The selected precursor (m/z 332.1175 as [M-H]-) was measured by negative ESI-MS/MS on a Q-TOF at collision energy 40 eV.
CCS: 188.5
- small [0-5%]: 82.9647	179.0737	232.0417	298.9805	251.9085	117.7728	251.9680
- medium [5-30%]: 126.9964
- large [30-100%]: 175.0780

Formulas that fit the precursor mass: C17H20ClN3O2 (+1.1 ppm), C12H20FN5O3S (-6.9 ppm), C10H23NO11 (-7.0 ppm), C10H16F5N5O2 (+7.1 ppm); 58 CHNOPSFCl formulas within 10 ppm
What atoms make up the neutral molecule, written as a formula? C17H20ClN3O2
Peak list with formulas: 175.0780 C11H11O2-, 126.9964 C6H4ClO-
Which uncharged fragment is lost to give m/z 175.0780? C6H8ClN3
Determine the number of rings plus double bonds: 9
Structure, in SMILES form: Clc1cccc(OCC2CC2)c1C(=O)Nc1c(C)cnn1CC
Compound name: 2-chloro-6-(cyclopropylmethoxy)-N-(1-ethyl-4-methyl-1H-pyrazol-5-yl)benzamide
